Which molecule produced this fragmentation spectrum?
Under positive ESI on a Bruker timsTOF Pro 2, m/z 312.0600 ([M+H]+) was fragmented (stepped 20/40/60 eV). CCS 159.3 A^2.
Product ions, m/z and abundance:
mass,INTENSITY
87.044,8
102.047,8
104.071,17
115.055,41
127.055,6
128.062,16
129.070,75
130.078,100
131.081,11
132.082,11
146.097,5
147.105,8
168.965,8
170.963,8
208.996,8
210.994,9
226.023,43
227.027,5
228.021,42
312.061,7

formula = C14H18BrNO2
smiles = COCCC(=O)NCC1(c2ccccc2Br)CC1
